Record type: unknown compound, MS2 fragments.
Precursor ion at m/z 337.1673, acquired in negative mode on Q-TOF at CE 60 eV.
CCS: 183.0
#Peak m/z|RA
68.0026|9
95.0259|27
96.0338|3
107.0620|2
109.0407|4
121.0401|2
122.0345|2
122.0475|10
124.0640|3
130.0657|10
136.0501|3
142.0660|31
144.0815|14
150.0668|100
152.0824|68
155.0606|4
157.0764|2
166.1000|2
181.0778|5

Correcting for [M-H]-, the parent compound comes out at 337.1673 + 1.0073 = 338.1746 Da.
Taking C19H22N4O2 from the 39 candidates at 10 ppm (+0.9 ppm error, RDBE 11).
Candidate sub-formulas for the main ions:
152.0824 C7H10N3O-, loss of C12H11NO
150.0668 C7H8N3O-, loss of C12H13NO
144.0815 C10H10N-, loss of C9H11N3O2
142.0660 C10H8N-, loss of C9H13N3O2
130.0657 C9H8N-, loss of C10H13N3O2
122.0475 C6H6N2O-, loss of C13H15N2O
95.0259 C4H3N2O-, loss of C15H18N2O
Fragmentation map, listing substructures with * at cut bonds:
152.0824 *c1noc(C2CCN(*)CC2)n1
150.0668 *c1noc(C2CCN(*)CC2)n1
144.0815 *Cc1c[nH]c2cccc(C)c12
142.0660 *Cc1c[nH]c2cccc(C)c12
Final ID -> Cc1noc(C2CCN(C(=O)Cc3c[nH]c4cccc(C)c34)CC2)n1 | C19H22N4O2
